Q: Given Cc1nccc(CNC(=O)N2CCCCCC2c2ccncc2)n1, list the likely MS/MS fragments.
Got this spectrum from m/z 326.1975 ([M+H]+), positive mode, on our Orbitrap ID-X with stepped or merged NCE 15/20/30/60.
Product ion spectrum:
HIGH [>30%] at m/z 150.0661 [C7H8N3O+], 177.1386 [C11H17N2+], 326.1974 [C18H24N5O+].
MID [5-30%] at m/z 80.0494 [C5H6N+], 93.0572 [C6H7N+], 98.0963 [C6H12N+], 106.0651 [C7H8N+], 107.0603 [C6H7N2+], 118.0651 [C8H8N+], 119.0729 [C8H9N+], 120.0444 [C7H6NO+], 132.0808 [C9H10N+], 175.1231 [C11H15N2+], 203.1179 [C12H15N2O+].
LOW [<5%] at m/z 130.0651 [C9H8N+], 160.1121 [C11H14N+].
